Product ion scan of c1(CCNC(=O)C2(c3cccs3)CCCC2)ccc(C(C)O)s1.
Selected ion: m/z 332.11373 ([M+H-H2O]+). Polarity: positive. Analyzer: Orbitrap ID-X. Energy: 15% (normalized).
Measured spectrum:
peaks = [(137.04201, 100, "C8H9S+"), (151.05763, 28, "C9H11S+"), (196.07921, 8, "C10H14NOS+"), (222.09499, 10, "C12H16NOS+"), (332.11371, 2, "C18H22NOS2+")]
